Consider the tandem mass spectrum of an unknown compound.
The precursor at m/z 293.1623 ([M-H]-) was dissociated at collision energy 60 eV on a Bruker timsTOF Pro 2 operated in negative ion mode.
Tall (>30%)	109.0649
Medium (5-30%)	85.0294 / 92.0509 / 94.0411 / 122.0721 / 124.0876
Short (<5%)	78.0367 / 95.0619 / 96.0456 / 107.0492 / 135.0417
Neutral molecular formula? C14H22N4O3. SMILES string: O1CCN(C(=O)Nc2cc(CC)nn2C)CC12CCOC2. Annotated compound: N-(3-ethyl-1-methyl-1H-pyrazol-5-yl)-2,6-dioxa-9-azaspiro[4.5]decane-9-carboxamide.
